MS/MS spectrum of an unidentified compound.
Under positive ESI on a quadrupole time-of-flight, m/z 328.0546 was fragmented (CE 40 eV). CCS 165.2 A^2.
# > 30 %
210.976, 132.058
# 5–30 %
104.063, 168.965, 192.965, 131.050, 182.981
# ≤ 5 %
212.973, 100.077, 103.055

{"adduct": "[M+H]+", "formula": "C14H18BrNO3", "smiles": "Brc1ccc(CC)c(C(=O)N2CC(O)CC(O)C2)c1"}
